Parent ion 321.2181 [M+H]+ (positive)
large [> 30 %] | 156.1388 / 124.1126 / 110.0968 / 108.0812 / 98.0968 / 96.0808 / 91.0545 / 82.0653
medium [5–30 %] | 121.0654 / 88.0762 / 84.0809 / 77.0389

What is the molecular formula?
C18H28N2O3
Formula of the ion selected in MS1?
C18H29N2O3+
Diagnostic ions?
84.0809 = tetrahydropyridinium (piperidine type), 77.0389 = phenyl
Which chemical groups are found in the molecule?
amide; methoxy; tertiary amine; benzene ring; piperidine
Which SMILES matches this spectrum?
COCCN1CCC(CNC(=O)COc2cccc(C)c2)CC1
MS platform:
Bruker timsTOF Pro 2
Which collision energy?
60 eV
Collision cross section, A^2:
179.6
